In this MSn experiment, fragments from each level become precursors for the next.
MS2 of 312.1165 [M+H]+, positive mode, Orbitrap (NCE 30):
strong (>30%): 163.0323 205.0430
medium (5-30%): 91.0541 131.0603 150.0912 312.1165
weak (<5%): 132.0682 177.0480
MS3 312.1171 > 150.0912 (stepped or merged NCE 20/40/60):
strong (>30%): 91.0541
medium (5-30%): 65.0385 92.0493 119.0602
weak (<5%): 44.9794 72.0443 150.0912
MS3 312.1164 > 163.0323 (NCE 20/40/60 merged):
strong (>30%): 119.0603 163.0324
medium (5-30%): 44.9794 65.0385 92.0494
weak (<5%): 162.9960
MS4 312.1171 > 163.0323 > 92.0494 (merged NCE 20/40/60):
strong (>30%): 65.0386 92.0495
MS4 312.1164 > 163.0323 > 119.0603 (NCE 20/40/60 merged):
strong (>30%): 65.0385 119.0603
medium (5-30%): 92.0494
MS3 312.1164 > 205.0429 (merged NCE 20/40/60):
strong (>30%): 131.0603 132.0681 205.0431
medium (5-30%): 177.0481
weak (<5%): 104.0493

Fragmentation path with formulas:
C17H18N3OS+ -(C8H6N2S)-> C9H12NO+
C17H18N3OS+ -(C9H11NO)-> C8H7N2S+ -(CS)-> C7H7N2+
C17H18N3OS+ -(C7H9N)-> C10H9N2OS+
FORMULA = C17H17N3OS
SMILES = O=C(CSCc1nc2ccccc2[nH]1)NCc1ccccc1
